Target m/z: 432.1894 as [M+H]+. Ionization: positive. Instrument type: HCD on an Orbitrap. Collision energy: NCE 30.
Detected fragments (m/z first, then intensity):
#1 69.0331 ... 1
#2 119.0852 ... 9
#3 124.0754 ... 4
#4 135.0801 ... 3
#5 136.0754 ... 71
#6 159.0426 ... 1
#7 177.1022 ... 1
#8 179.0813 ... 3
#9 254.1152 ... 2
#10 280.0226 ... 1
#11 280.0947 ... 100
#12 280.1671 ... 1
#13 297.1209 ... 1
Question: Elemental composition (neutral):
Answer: C23H24F3N3O2
Question: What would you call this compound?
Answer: DM-01
Question: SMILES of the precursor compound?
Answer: Cc1cc(C)c(CNC(=O)c2c(C)cn(Cc3ccc(C(F)(F)F)cc3)c2C)c(=O)[nH]1
